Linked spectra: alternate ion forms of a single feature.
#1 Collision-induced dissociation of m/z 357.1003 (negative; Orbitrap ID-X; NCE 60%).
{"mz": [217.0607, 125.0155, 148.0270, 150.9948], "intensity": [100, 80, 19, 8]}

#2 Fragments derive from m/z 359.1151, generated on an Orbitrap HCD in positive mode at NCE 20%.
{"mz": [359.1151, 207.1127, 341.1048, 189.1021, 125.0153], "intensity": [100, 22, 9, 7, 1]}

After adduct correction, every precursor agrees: 358.1076 from 357.1003 as [M-H]-, 358.1078 from 359.1151 as [M+H]+.
{"formula": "C19H19ClN2O3", "fragments": "from the [M+H]+ precursor, 341.1048 C19H18ClN2O2+; 207.1127 C11H15N2O2+; 189.1021 C11H13N2O+", "smiles": "O=C(Cc1ccc(Cl)cc1)Nc1ccc(OC)c(N2CCCC2=O)c1"}
